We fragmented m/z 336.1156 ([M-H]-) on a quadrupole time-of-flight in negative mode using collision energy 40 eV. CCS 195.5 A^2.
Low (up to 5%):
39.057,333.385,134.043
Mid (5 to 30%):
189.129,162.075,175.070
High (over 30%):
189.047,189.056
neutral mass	337.1227
formula	C19H16FN3O2
fragments	175.070 C10H8FN2-
smiles	O=C(CCn1nc(-c2ccc(F)cc2)ccc1=O)Nc1ccccc1
